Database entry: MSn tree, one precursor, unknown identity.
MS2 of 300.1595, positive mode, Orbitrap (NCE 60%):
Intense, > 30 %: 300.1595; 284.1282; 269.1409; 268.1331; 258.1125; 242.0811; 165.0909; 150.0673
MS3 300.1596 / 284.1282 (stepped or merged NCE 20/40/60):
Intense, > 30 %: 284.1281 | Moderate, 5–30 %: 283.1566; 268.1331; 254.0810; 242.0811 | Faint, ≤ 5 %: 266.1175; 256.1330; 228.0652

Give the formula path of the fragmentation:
C18H22NO3+, minus CH4 gives C17H18NO3+
Adduct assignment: [M+H-H2O]+. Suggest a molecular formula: C18H23NO4. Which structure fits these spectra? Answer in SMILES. COc1ccc(CCN2C(=O)C3=C(CCCC3)C2O)cc1OC. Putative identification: 2-[2-(3,4-dimethoxyphenyl)ethyl]-3-hydroxy-2,3,4,5,6,7-hexahydro-1H-isoindol-1-one.
